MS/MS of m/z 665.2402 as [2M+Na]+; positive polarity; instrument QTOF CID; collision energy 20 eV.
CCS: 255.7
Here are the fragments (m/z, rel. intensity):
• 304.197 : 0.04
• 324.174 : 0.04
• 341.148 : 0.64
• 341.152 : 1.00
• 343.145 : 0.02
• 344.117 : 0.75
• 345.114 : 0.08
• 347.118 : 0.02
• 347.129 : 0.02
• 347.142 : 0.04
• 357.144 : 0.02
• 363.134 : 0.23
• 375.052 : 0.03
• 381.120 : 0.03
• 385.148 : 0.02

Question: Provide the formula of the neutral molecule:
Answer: C14H19N5O2S
Question: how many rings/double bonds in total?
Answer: 8
Question: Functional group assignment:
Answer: alcohol, urea, piperidine, pyrazole, thiazole
Question: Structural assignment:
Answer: c1[nH]nc(-c2nccs2)c1NC(=O)N1CCC(O)(CC)CC1
